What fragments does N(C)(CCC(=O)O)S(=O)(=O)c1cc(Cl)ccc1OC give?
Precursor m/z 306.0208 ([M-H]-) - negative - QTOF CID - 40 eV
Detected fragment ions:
110.9996,0.39
174.9639,1.00
203.9869,0.12
233.9951,0.70
234.0018,0.92
